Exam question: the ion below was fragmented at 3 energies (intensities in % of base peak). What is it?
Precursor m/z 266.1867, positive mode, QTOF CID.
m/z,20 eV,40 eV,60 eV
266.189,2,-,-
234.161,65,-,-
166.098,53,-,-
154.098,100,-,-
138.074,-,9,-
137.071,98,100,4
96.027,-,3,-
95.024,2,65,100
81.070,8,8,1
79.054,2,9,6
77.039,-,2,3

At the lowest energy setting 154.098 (C7H12N3O+) is the base peak; at the highest, 95.024 (C4H3N2O+) is.
Question: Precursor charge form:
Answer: [M+H]+
Question: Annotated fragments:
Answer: 234.161 C13H20N3O+, 166.098 C8H12N3O+, 154.098 C7H12N3O+, 137.071 C7H9N2O+, 95.024 C4H3N2O+
Question: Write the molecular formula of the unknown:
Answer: C14H23N3O2
Question: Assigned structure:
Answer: COC1(CCNC(=O)c2ccn(C(C)C)n2)CCC1
